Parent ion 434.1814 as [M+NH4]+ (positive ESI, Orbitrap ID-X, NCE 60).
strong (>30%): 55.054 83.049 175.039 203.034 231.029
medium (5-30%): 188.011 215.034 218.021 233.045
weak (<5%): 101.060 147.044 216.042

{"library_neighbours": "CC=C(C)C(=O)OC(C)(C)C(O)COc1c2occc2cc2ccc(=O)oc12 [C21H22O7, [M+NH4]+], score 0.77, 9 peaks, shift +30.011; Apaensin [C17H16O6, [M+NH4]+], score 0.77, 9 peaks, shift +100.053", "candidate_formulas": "C17H28Cl2F6 (+0.8 ppm), C22H24O8 (+1.1 ppm), C17H33ClO5S2 (+4.3 ppm); 91 CHNOPSFCl formulas within 5 ppm", "formula": "C22H24O8", "precursor_ion": "C22H28NO8+", "class": "Phenylpropanoids and polyketides > Coumarins and derivatives > Furanocoumarins", "smiles": "CC=C(C)C(=O)OC(COc1c2occc2c(OC)c2ccc(=O)oc12)C(C)(C)O"}
